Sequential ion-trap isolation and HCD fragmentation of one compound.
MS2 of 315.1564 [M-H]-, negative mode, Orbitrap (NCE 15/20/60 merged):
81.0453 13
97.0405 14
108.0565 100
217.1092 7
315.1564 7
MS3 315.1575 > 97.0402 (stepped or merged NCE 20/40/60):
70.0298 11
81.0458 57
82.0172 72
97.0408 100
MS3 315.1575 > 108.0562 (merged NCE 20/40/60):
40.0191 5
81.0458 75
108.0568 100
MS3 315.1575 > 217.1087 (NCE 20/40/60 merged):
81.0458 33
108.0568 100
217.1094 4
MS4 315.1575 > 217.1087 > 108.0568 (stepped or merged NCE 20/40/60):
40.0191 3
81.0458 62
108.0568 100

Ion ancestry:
C15H19N6O2- -(C11H14N4O)-> C4H5N2O-
C15H19N6O2- -(C10H13N3O2)-> C5H6N3-
C15H19N6O2- -(C4H6N2O)-> C11H13N4O- -(C6H7NO)-> C5H6N3-
{"formula": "C15H20N6O2", "smiles": "Cc1ncc(NC(=O)NC2CCCC2Oc2cnn(C)c2)cn1", "name": "rac-3-[(1R,2S)-2-[(1-methyl-1H-pyrazol-4-yl)oxy]cyclopentyl]-1-(2-methylpyrimidin-5-yl)urea"}
